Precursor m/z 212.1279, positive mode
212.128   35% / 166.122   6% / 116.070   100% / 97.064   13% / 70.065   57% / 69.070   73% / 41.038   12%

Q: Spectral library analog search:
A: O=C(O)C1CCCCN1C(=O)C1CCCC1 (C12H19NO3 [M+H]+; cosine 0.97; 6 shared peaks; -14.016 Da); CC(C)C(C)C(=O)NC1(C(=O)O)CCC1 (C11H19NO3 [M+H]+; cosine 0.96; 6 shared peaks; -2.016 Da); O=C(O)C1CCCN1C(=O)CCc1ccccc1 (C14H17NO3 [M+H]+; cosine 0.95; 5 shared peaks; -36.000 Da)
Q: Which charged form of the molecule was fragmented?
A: [M+H]+
Q: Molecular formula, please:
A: C11H17NO3
Q: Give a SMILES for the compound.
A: O=C(O)C1CCCN1C(=O)C1CCCC1
Q: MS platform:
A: Orbitrap ID-X
Q: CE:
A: NCE 15/20/30/60 merged
